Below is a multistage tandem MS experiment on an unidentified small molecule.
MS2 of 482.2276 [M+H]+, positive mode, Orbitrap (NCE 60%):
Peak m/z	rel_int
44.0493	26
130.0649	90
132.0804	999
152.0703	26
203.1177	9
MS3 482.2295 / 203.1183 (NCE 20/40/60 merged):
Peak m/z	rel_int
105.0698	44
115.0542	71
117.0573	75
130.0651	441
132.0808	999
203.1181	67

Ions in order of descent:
C26H32N3O6+, minus C14H17NO5 gives C12H15N2O+
{"formula": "C26H31N3O6", "class": "Amino acids, peptides, and analogues", "smiles": "CC(NC(=O)C1Cc2ccccc2CN1C(=O)OC(C)(C)C)C(=O)Nc1ccc2c(c1)OCCO2"}
